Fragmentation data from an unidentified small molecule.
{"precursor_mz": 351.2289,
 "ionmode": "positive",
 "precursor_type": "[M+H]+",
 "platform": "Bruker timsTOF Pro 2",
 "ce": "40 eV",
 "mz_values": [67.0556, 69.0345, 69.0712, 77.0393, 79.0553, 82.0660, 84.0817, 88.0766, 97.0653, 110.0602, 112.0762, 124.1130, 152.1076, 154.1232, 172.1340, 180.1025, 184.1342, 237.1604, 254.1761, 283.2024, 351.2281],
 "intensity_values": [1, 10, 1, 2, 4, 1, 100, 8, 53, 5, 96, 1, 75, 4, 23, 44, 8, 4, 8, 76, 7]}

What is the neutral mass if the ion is [M+H]+? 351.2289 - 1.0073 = 350.2216 Da.
Of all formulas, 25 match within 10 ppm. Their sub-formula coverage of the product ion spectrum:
C12H30N8O2S +1.1 ppm, 88%
C19H30N2O4 +3.0 ppm, 97%
C13H31N6O3P +6.0 ppm, 88%
C14H28F2N6O2 -7.3 ppm, 87%
C12H27FN8O3 +7.4 ppm, 89%
Fragment-based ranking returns C19H30N2O4; error = +3.0 ppm, RDBE = 6.
Sub-formulas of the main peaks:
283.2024 C15H27N2O3+, loss of C4H4O
254.1761 C14H24NO3+, loss of C5H7NO
180.1025 C10H14NO2+, loss of C9H17NO2
172.1340 C9H18NO2+, loss of C10H13NO2
152.1076 C9H14NO+, loss of C10H17NO3
112.0762 C6H10NO+, loss of C13H21NO3
97.0653 C6H9O+, loss of C13H22N2O3
84.0817 C5H10N+, loss of C14H21NO4; tetrahydropyridinium (piperidine type)
69.0345 C4H5O+, loss of C15H26N2O3
Assign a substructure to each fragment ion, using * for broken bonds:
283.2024 *N1CCCC(C(=O)N2CC(C)OC3(CCCOC3)C2)C1
180.1025 *C(=O)C1CCCN(C(=O)C2CC2)C1
172.1340 *N1CC(C)OC2(CCCOC2)C1
152.1076 *C1CCCN(C(=O)C2CC2)C1
Structure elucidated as CC1CN(C(=O)C2CCCN(C(=O)C3CC3)C2)CC2(CCCOC2)O1; its formula is C19H30N2O4.
